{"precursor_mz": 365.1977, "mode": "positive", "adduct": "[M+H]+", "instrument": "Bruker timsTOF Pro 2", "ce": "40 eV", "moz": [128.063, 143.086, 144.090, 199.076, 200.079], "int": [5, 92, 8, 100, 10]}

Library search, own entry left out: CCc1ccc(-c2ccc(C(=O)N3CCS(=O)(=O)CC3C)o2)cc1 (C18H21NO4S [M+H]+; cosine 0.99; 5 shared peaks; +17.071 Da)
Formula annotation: C21H24N4O2
Which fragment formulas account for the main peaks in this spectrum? 199.076 C13H11O2+, 143.086 C11H11+, 128.063 C10H8+
Give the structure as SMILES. CCc1ccc(-c2ccc(C(=O)N3CCN(c4cnn(C)c4)CC3)o2)cc1
Any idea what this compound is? 1-[5-(4-ethylphenyl)furan-2-carbonyl]-4-(1-methyl-1H-pyrazol-4-yl)piperazine
